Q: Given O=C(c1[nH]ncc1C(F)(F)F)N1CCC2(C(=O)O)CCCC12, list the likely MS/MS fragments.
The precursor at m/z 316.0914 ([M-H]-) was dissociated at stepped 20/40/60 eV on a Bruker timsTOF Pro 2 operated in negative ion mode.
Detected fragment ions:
tall, >30%	296.0856 [C13H12F2N3O3-]
medium, 5-30%	88.0009; 108.0069; 135.0182 [C4H2F3N2-]; 162.0317; 272.1020 [C12H13F3N3O-]; 316.0915 [C13H13F3N3O3-]
short, <5%	276.0793 [C13H11FN3O3-]
Collision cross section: 163.3
